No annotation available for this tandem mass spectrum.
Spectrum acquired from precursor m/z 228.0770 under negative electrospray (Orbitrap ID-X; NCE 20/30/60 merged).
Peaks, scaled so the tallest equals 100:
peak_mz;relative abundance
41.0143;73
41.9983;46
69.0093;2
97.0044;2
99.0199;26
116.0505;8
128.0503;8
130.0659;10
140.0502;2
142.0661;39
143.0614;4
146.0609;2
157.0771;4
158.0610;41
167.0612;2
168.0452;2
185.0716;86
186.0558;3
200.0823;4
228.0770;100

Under [M-H]-, neutral M equals 228.0770 + 1.0073 = 229.0843 Da.
Neutral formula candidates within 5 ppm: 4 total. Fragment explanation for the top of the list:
C7H12ClN7 0.0 ppm, 32%
C9H15ClF3N -1.0 ppm, 0%
C7H11F4N3O +2.0 ppm, 33%
C12H11N3O2 -3.7 ppm, 100%
With C12H11N3O2, the peak at m/z 158.0610 becomes C10H8NO-; with C7H11F4N3O it stays unassigned.
C12H11N3O2 was retained as the molecular formula: -3.7 ppm, RDBE 9, best fragment agreement.
Main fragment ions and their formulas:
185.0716 C11H9N2O-, loss of isocyanic acid (CHNO)
158.0610 C10H8NO-, loss of C2H2N2O
142.0661 C10H8N-, loss of C2H2N2O2
41.9983 CNO-, loss of C11H10N2O; cyanate
41.0143 CHN2-, loss of C11H9NO2
Cleavage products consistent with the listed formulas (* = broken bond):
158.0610 *OC(*)Cc1c[nH]c2ccccc12
142.0661 *C(*)Cc1c[nH]c2ccccc12
Answer: (5R)-2-imino-5-(1H-indol-3-ylmethyl)-5H-1,3-oxazol-4-ol; C12H11N3O2; NC1=NC(=O)C(Cc2c[nH]c3ccccc23)O1
Class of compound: Indoles
